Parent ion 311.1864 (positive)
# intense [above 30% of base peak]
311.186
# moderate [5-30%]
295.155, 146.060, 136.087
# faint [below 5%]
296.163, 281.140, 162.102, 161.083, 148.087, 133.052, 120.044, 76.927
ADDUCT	[M+H]+
FORMULA	C18H22N4O
PRECURSOR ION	C18H23N4O+
SMILES	COc1ccccc1N1CCN(c2ccnc(C3CC3)n2)CC1
INSTRUMENT	Orbitrap ID-X
COLLISION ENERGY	merged NCE 20/45/60
